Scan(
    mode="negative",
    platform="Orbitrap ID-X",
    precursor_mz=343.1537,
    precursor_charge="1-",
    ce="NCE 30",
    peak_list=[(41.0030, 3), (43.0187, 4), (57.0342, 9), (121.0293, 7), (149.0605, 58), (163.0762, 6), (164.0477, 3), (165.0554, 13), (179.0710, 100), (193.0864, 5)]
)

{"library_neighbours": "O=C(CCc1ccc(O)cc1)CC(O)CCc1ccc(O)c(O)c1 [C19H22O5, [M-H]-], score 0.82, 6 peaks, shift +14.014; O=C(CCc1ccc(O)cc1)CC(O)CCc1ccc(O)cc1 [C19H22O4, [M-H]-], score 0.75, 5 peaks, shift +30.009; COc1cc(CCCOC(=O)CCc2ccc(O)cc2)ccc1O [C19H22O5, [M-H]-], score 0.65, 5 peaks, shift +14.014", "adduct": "[M-H]-", "neutral_mass": "344.1624", "formula": "C20H24O5", "fragments": "193.0864 C11H13O3-; 179.0710 C10H11O3-; 165.0554 C9H9O3-; 163.0762 C10H11O2-; 149.0605 C9H9O2-; 121.0293 C7H5O2-; 57.0342 C3H5O-; 43.0187 C2H3O-"}
